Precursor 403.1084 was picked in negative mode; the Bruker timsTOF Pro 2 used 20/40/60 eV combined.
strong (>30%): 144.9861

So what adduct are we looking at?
[M+HCOO]-
What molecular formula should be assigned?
C16H20ClFN2O4
Detected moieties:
amide, methoxy, benzene ring, pyrrolidine, aryl fluoride, aryl chloride
Top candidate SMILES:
CNC(=O)C1(COC)CCCN1C(=O)COc1ccc(Cl)c(F)c1
